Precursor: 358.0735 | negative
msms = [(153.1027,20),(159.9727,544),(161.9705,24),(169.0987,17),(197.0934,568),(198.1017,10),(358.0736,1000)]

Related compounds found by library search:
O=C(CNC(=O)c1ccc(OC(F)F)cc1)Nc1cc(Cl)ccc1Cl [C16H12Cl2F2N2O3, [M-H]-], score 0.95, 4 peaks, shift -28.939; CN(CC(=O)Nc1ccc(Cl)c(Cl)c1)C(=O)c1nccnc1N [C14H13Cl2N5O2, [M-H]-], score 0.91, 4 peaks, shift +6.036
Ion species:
[M-H]-
Uncharged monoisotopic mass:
359.0803
From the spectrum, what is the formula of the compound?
C15H19Cl2N3O3
What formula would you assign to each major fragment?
197.0934 C9H13N2O3-; 159.9727 C6H4Cl2N-
Can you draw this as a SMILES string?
CC(C(=O)Nc1cc(Cl)ccc1Cl)N1CCCC(O)(C(N)=O)C1
Known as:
1-{1-[(2,5-dichlorophenyl)carbamoyl]ethyl}-3-hydroxypiperidine-3-carboxamide
Instrument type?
Bruker timsTOF Pro 2
Which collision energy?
20 eV
CCS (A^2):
179.5
